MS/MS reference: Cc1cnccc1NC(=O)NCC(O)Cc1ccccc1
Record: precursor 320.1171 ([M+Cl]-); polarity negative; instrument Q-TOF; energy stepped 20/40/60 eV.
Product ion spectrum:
strong (>30%): 176.0721 107.0615
medium (5-30%): 284.1399 320.1171
Ion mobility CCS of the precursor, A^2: 249.4
